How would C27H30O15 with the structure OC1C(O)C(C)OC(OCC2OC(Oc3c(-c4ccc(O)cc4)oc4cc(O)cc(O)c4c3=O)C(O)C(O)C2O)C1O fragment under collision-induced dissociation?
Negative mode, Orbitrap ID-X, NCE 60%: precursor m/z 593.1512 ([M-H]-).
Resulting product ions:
163.003 6
227.034 46
229.050 30
255.029 100
256.037 9
257.045 15
284.032 71
285.039 46
